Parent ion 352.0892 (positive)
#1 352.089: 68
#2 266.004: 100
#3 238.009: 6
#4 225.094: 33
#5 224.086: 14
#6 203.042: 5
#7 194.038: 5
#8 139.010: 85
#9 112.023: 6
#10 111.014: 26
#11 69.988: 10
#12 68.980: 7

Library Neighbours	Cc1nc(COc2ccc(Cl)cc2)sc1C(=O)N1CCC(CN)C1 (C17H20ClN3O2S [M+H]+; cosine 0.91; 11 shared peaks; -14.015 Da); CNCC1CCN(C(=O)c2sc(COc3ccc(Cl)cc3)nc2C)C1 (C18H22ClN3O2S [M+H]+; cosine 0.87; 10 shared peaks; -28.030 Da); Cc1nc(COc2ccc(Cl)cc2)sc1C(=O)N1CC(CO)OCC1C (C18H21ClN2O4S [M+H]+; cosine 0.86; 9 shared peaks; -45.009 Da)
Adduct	[M+H]+
Neutral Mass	351.0808
Formula	C16H18ClN3O2S
Smiles	Cc1nc(COc2ccc(Cl)cc2)sc1C(=O)N1CCC(N)C1
Instrument	Bruker timsTOF Pro 2
Collision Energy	stepped 20/40/60 eV
Ccs	188.6
